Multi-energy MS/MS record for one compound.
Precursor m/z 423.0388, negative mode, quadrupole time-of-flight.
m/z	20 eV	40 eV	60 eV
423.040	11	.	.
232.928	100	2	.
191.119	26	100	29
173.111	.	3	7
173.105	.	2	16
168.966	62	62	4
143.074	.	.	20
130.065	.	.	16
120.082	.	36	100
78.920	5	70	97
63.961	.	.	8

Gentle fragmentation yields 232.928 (C7H6BrO2S-) as the main ion, while stronger fragmentation makes 120.082 (C8H10N-) the main ion.
{"adduct": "[M-H]-", "fragments": "232.928 C7H6BrO2S-; 191.119 C11H15N2O-; 168.966 C7H6Br-; 143.074 C10H9N-; 130.065 C9H8N-; 120.082 C8H10N-; 78.920 Br-", "formula": "C18H21BrN2O3S", "smiles": "Cc1cccc(C)c1NC(=O)CN(C)S(=O)(=O)Cc1cccc(Br)c1"}
